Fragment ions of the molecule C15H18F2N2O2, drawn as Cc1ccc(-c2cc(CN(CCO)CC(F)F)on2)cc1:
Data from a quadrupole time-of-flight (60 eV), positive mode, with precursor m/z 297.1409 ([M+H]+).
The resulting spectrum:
65.040   78
74.041   173
91.055   1000
94.047   237
108.063   33
115.055   251
116.050   21
117.070   48
118.066   60
119.050   94
127.055   52
138.073   50
141.071   85
142.066   21
143.073   43
144.081   49
